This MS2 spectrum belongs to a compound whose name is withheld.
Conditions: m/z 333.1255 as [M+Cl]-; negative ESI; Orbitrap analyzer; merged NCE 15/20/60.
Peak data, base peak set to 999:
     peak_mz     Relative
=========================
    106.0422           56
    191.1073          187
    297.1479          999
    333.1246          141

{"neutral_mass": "298.1569", "precursor_ion": "C19H22ClO3-", "fragments": "297.1479 C19H21O3-; 191.1073 C12H15O2-; 106.0422 C7H6O-", "neutral_losses": "ClH (hydrogen chloride) to 297.1479", "formula": "C19H22O3", "rdbe": "9", "class": "Linear diarylheptanoids", "np_class": "Shikimates and Phenylpropanoids > Diarylheptanoids", "groups": "ketone, phenol, benzene ring", "name": "Acerogenin G", "smiles": "O=C(CCCCc1ccc(O)cc1)CCc1ccc(O)cc1"}
